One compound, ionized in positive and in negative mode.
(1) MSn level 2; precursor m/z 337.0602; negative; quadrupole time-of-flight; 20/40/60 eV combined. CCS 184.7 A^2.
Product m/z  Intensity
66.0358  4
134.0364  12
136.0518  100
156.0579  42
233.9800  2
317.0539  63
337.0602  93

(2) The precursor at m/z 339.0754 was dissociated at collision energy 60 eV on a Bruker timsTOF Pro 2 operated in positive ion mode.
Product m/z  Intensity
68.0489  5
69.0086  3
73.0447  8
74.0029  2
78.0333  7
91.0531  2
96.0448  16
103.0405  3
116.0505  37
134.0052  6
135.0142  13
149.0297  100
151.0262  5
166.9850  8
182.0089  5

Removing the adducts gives 338.0675 from 337.0602 as [M-H]-, 338.0681 from 339.0754 as [M+H]+.
MolecularFormula: C14H15FN4OS2
Main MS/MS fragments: from the [M-H]- precursor, 317.0539 C14H13N4OS2-
Suggested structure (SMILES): CSc1ccc(-c2nsc(NC(=O)N3CCC(F)C3)n2)cc1
